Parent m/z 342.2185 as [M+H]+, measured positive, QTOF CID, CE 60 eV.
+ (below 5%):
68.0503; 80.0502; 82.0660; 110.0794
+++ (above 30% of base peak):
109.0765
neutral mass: 341.2103
formula: C20H27N3O2
smiles: Cc1cc(CN2CCC(C(CC(=O)O)c3ccccc3)CC2)nn1C
